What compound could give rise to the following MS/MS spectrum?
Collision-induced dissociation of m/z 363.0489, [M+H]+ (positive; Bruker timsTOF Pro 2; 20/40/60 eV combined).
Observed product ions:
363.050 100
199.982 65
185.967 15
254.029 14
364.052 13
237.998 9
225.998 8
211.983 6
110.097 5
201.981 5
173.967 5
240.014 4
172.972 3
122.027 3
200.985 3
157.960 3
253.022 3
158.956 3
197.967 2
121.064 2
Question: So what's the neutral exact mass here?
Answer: 362.0412
Question: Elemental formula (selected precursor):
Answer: C12H20BrN4O2S+
Question: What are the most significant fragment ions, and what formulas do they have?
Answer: 254.029 C10H13BrN3+, 237.998 C9H9BrN3+, 225.998 C8H9BrN3+, 199.982 C6H7BrN3+, 185.967 C5H5BrN3+
Question: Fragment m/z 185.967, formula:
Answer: C5H5BrN3+
Question: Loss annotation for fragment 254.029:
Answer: C2H7NO2S
Question: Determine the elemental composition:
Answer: C12H19BrN4O2S
Question: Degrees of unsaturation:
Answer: 5
Question: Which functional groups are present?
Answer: aniline nitrogen; sulfonamide; piperidine; pyrimidine; aryl bromide
Question: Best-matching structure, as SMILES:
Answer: O=S(C)(=O)N(C)CC1CCCN(c2ncc(Br)cn2)C1
Question: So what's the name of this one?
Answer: N-{[1-(5-bromopyrimidin-2-yl)piperidin-3-yl]methyl}-N-methylmethanesulfonamide
